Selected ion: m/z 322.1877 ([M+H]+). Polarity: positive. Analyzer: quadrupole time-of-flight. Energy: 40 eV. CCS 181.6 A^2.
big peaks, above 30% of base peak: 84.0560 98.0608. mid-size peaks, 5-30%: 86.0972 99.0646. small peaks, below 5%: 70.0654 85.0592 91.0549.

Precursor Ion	C15H24N5O3+
Diagnostic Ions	86.0972 = leucine/isoleucine immonium, 70.0654 = pyrrolinium (proline/pyrrolidine immonium)
Formula	C15H23N5O3
Smiles	CC(C)CC(NC(=O)C1CCC(=O)N1C)C(=O)Nc1cc[nH]n1
